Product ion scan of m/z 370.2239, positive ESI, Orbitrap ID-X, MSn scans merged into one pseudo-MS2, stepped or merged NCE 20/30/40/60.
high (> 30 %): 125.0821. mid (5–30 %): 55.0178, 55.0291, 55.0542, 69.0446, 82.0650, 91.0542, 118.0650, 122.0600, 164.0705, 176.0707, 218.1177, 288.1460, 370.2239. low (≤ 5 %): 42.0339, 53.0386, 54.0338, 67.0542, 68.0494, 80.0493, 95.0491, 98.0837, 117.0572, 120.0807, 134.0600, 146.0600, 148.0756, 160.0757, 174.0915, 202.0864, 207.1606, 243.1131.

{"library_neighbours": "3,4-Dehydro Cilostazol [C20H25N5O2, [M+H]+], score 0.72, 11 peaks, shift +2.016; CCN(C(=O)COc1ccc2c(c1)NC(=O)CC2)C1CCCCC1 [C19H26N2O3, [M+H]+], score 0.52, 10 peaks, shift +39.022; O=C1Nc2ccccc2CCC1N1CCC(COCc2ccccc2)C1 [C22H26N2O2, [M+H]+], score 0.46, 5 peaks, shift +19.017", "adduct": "[M+H]+", "formula": "C20H27N5O2", "fragments": "288.1460 C14H18N5O2+, 218.1177 C13H16NO2+, 176.0707 C10H10NO2+, 164.0705 C9H10NO2+, 125.0821 C5H9N4+", "diagnostic_ions": "91.0542 = benzyl/tropylium", "class": "Organoheterocyclic compounds > Quinolines and derivatives > Quinolones and derivatives", "groups": "lactam, benzene ring", "smiles": "O=C1CCc2cc(OCCCCc3nnnn3C3CCCCC3)ccc2N1", "name": "cilostazol"}
